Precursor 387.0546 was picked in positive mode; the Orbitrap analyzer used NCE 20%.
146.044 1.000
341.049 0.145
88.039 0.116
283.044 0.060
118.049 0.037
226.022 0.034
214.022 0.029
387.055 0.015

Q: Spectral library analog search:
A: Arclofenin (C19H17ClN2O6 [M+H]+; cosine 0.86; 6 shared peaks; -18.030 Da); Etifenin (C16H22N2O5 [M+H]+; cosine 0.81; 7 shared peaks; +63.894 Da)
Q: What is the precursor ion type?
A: [M+H]+
Q: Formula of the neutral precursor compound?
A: C15H19BrN2O5
Q: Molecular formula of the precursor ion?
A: C15H20BrN2O5+
Q: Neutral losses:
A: CH2O2 (formic acid (or H2O + CO)) to 341.049
Q: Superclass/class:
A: Amino acids, peptides, and analogues
Q: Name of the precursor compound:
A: Mebrofenin
Q: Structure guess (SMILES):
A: Cc1cc(C)c(NC(=O)CN(CC(=O)O)CC(=O)O)c(C)c1Br
